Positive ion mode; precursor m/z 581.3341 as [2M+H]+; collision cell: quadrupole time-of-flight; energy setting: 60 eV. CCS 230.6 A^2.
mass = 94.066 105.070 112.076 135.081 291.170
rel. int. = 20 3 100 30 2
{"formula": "C16H22N2O3", "smiles": "N(Cc1ccc(COC)cc1)C(=O)C1CC2OCCC2N1"}
